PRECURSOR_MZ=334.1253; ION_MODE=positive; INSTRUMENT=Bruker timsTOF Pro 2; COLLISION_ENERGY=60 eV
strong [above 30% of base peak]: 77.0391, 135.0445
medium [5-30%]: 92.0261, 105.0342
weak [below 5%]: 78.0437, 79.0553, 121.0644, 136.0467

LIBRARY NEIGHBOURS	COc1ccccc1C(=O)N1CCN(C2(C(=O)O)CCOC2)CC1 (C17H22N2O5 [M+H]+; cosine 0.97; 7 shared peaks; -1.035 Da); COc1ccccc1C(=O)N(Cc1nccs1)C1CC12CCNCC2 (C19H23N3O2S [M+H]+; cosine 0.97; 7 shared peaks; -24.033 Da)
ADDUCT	[M+H]+
CANDIDATE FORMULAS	C9H19F3N5O3P (+0.8 ppm), C18H17F2NO3 (+1.1 ppm), C11H25FNO5PS (+1.5 ppm); 63 CHNOPSFCl formulas within 10 ppm
FORMULA	C18H17F2NO3
FRAGMENTS	135.0445 C8H7O2+; 92.0261 C6H4O+; 77.0391 C6H5+
DIAGNOSTIC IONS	135.0445 = methylenedioxybenzyl or methoxybenzoyl; 77.0391 = phenyl
SMILES	c1cccc(C(=O)N2CC(O)CC2c2cc(F)ccc2F)c1OC
